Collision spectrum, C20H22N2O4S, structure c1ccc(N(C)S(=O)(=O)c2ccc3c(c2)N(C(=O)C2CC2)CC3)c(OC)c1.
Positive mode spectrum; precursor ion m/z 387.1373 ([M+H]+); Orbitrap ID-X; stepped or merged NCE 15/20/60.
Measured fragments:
major (>30%): 122.0605 [C7H8NO+] / 137.0833 [C8H11NO+] | moderate (5-30%): 94.0654 [C6H8N+] | minor (<5%): 95.0495 [C6H7O+] / 136.0756 [C8H10NO+]
